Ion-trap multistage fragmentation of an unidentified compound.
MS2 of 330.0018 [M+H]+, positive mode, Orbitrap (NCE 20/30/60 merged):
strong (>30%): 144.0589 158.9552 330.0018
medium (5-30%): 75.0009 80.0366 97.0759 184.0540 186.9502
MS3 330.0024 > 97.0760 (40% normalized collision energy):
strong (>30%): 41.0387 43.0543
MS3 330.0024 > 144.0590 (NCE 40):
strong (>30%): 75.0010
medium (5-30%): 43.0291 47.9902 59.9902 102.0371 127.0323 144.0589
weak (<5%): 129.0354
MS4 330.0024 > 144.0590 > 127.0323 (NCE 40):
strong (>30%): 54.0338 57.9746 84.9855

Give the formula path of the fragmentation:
C10H13BrN5OS+ -(C5H3BrN2O)-> C5H10N3S+ -(H3N)-> C5H7N2S+
Molecular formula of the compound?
C10H12BrN5OS
Q: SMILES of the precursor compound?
CC(C)c1nnc(NC(=O)Cn2cc(Br)cn2)s1
